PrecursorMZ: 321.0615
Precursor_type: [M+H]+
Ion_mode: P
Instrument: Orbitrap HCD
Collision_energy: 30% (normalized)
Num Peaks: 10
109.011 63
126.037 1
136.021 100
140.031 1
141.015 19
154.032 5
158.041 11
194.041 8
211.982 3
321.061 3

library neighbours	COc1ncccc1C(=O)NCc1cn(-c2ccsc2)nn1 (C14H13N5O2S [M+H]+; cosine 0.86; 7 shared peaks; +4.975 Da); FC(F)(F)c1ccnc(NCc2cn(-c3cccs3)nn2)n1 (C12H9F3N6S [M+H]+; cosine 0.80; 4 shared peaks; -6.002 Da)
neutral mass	320.0543
formula	C14H10F2N4OS
fragments	158.041 C7H6F2NO+; 141.015 C7H3F2O+
rdbe	11
groups	amide, benzene ring, thiophene, aryl fluoride
smiles	O=C(NCc1cn(-c2ccsc2)nn1)c1c(F)cccc1F
